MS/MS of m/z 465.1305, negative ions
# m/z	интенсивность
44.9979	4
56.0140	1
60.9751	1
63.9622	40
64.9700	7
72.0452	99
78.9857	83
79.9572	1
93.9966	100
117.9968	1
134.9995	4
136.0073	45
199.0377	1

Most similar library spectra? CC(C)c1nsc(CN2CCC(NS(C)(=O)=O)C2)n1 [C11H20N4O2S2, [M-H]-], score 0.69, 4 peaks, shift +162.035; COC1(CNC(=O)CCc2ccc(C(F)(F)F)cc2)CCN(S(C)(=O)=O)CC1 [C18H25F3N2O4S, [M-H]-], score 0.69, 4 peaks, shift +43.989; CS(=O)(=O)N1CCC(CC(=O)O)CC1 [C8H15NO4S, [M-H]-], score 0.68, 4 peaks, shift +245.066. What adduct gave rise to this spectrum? [M+HCOO]-. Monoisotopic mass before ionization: 420.1331. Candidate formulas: C21H22F2N2O3S (+0.9 ppm), C18H23F3N2O4S (-1.8 ppm), C17H26Cl2N4O4 (-1.9 ppm), C17H29N2O4PS2 (+4.0 ppm); 104 CHNOPSFCl formulas within 5 ppm. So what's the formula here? C18H23F3N2O4S. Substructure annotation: amide, sulfone, benzene ring, piperidine, trifluoromethyl. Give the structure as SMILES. CNC(=O)CS(=O)(=O)C1CCN(C(=O)CCc2ccc(C(F)(F)F)cc2)CC1. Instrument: Orbitrap ID-X. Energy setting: 60% (normalized).
